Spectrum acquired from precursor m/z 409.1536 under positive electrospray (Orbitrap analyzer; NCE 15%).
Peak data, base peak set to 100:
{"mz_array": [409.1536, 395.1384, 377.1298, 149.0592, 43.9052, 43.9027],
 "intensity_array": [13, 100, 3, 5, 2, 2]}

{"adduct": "[M+H]+", "neutral_mass": "408.1467", "formula": "C18H24N4O5S", "precursor_ion": "C18H25N4O5S+", "smiles": "COC(=O)c1ccc(Cn2nc(C3CCN(S(C)(=O)=O)CC3)n(C)c2=O)cc1"}
